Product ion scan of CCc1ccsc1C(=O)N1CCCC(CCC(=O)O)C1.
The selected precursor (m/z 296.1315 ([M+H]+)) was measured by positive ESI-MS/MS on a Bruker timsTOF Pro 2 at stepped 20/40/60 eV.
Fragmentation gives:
large (> 30 %): m/z 139.0218 [C7H7OS+]
medium (5–30 %): m/z 77.0388 [C6H5+],97.0110 [C5H5S+],111.0267 [C6H7S+],296.1325 [C15H22NO3S+]
small (≤ 5 %): m/z 67.0547 [C5H7+],121.0109 [C7H5S+],141.0185
